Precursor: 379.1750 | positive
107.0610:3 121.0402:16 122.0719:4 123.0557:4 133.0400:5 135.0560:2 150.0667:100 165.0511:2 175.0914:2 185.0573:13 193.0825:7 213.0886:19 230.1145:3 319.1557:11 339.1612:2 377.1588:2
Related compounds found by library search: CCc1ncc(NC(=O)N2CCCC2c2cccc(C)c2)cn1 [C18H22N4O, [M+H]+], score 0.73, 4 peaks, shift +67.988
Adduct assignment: [M+H]+
Neutral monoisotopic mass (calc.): 378.1667
Composition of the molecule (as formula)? C19H21F3N4O
Formula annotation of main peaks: 213.0886 C12H12F3+; 150.0667 C7H8N3O+; 121.0402 C6H5N2O+
Identify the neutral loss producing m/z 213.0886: C7H10N4O
Putative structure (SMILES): CC1(c2ccc(C(F)(F)F)cc2)CCCN1C(=O)c1[nH]nc2c1CNCC2
Which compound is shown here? 2-methyl-1-{2H,4H,5H,6H,7H-pyrazolo[4,3-c]pyridine-3-carbonyl}-2-[4-(trifluoromethyl)phenyl]pyrrolidine
Instrument: Bruker timsTOF Pro 2
Which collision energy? 40 eV
Collision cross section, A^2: 179.6
